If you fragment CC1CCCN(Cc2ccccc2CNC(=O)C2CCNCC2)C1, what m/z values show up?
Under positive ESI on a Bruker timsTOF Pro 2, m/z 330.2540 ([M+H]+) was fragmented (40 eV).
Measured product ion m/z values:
84.0814,0.40 / 93.0706,0.61 / 105.0704,0.50 / 112.0767,1.00 / 120.0816,0.64 / 121.0656,0.59 / 202.1599,0.54 / 231.1504,0.25
CCS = 182.6
